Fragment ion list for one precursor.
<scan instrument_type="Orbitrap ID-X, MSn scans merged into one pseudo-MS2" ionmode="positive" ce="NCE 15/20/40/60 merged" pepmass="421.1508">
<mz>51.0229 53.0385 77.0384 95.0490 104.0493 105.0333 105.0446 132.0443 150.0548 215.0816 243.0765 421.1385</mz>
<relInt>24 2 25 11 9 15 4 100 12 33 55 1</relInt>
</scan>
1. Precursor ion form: [M+H]+
2. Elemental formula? C22H20N4O5
3. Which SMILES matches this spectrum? O(C)c1ccc(OC)c(-c2noc(Cn3c(=O)n(C4CC4)c(=O)c4ccccc43)n2)c1
